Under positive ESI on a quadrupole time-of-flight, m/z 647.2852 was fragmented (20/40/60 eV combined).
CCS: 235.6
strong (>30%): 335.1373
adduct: [2M+Na]+
formula: C18H20N2O3
